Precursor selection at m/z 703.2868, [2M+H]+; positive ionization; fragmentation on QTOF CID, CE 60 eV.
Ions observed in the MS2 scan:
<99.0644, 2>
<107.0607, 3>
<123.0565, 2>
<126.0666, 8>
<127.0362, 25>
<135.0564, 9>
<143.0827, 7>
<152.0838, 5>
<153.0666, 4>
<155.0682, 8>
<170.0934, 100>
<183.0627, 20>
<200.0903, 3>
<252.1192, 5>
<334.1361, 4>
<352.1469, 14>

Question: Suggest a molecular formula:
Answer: C17H19F2N3O3
Question: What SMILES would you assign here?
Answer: O=C(CCCc1cc(F)ccc1F)NC1COCC1Oc1cn[nH]c1
